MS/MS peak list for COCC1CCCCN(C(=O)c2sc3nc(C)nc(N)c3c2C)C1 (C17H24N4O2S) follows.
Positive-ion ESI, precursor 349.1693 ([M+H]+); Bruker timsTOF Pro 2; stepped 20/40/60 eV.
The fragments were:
MAJOR (30-100%): m/z 206.039 [C9H8N3OS+] / 349.171 [C17H25N4O2S+]
MODERATE (5-30%): m/z 137.017 / 165.013 / 178.044 [C8H8N3S+]
MINOR (0-5%): m/z 110.006
